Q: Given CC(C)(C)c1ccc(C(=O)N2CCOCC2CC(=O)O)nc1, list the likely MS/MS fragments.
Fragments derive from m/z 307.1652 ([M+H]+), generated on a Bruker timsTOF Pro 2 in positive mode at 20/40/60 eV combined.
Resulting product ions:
# strong (over 30%)
134.0973 [C9H12N+], 205.1346 [C12H17N2O+], 307.1659 [C16H23N2O4+]
# medium (5 to 30%)
152.1076, 161.1081 [C10H13N2+], 162.0931 [C10H12NO+], 180.1028, 247.1451 [C14H19N2O2+]
# weak (up to 5%)
107.0863, 289.1562 [C16H21N2O3+]
CCS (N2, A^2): 174.1
